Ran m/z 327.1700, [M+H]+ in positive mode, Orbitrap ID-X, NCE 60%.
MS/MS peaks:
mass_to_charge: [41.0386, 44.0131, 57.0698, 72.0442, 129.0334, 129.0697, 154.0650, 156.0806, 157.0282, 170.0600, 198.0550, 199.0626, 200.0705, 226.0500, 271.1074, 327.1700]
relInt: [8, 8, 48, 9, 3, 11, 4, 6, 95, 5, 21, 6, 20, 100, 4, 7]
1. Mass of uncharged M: 326.1630
2. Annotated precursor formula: C19H23N2O3+
3. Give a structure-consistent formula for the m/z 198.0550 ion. C12H8NO2+
4. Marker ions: 57.0698 = butyl cation
5. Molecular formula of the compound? C19H22N2O3
6. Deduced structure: CCCCN(CC)C(=O)c1cc2c(=O)oc3ccccc3c2n1C
7. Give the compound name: N-BUTYL-N-ETHYL-1-METHYL-4-OXO-1H,4H-CHROMENO[4,3-B]PYRROLE-2-CARBOXAMIDE
